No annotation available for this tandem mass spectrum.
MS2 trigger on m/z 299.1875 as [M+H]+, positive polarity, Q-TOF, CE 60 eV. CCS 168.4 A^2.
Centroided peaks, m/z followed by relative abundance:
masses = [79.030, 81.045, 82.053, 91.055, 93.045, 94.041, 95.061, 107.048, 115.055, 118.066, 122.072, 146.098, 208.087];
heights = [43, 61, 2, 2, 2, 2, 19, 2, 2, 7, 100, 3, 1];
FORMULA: C17H22N4O
GROUPS: tertiary amine, aniline nitrogen, benzene ring, morpholine
SMILES: c1cnc(N(C)CC2OCCN(C)C2c2ccccc2)cn1
